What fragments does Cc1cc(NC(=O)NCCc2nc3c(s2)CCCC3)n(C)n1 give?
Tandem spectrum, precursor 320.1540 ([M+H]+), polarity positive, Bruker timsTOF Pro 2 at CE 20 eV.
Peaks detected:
m/z	Intensität
138.067	0.54
154.070	0.05
183.096	1.00
209.075	0.08
